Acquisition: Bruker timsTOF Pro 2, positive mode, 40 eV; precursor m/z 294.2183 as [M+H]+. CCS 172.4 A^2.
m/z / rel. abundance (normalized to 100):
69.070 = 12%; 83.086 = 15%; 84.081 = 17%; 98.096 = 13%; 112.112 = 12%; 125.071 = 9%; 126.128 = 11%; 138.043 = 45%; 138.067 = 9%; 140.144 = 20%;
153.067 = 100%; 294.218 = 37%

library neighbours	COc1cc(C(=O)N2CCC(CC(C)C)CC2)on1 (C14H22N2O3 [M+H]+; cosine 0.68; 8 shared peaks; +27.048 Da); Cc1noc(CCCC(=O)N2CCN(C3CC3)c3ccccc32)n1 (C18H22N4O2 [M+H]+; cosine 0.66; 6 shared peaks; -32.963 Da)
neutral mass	293.2103
formula	C16H27N3O2
fragments	153.067 C7H9N2O2+, 140.144 C9H18N+, 138.043 C6H6N2O2+, 84.081 C5H10N+, 83.086 C6H11+
diagnostic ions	84.081 = tetrahydropyridinium (piperidine type)
groups	amide, methoxy, piperidine, pyrazole
smiles	CCCC1(C)CCCN(C(=O)c2c(C)nn(C)c2OC)C1
name	1-(5-methoxy-1,3-dimethyl-1H-pyrazole-4-carbonyl)-3-methyl-3-propylpiperidine
